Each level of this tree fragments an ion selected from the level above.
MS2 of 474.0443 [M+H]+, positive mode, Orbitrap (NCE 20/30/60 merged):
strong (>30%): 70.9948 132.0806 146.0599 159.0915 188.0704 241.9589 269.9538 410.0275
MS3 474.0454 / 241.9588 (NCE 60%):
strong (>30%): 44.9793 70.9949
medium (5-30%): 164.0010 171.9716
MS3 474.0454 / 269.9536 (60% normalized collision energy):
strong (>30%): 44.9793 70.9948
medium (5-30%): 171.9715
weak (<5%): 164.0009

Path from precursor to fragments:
C22H18Cl2N3O3S+, minus C12H12N2O3 gives C10H6Cl2NS+
C22H18Cl2N3O3S+, minus C11H12N2O2 gives C11H6Cl2NOS+
Q: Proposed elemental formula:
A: C22H17Cl2N3O3S
Q: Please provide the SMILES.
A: s1cc(CC(=O)NC(Cc2c[nH]c3ccccc23)C(=O)O)nc1-c1c(Cl)cccc1Cl
